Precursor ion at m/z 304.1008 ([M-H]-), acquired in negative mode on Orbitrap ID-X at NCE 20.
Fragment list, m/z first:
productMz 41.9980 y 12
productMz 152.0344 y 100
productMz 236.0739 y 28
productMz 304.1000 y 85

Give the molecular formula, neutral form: C16H19NO3S. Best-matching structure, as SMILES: O=C(NCC(O)c1ccoc1)C1(c2cccs2)CCCC1.
